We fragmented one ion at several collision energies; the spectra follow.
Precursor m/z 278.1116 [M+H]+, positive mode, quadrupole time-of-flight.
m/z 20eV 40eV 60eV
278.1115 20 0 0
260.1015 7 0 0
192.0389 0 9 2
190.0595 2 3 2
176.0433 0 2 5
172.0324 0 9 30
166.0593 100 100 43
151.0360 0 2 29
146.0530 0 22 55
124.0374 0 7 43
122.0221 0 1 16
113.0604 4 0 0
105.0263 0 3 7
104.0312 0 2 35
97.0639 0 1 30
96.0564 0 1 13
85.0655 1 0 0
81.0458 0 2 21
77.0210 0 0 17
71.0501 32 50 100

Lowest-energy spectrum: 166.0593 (C5H7F3N3+) on top. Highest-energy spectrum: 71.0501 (C4H7O+) on top.
{"formula": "C11H14F3N3O2", "smiles": "Cn1nc(NC(=O)CC2CCCO2)cc1C(F)(F)F"}
